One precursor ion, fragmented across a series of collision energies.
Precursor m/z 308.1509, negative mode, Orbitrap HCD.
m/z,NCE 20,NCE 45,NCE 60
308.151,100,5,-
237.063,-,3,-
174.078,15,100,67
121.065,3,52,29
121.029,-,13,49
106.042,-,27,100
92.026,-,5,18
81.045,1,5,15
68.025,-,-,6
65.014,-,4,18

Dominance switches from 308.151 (C17H18N5O-) to 106.042 (C5H4N3-) across the collision energy range.
ADDUCT: [M-H]-
FRAGMENTS: 174.078 C8H8N5-, 121.065 C8H9O-, 106.042 C5H4N3-, 92.026 C4H2N3-
FORMULA: C17H19N5O
SMILES: COc1cccc(CCNc2cc(-n3ccnc3C)ncn2)c1
NAME: N-[2-(3-methoxyphenyl)ethyl]-6-(2-methyl-1H-imidazol-1-yl)pyrimidin-4-amine
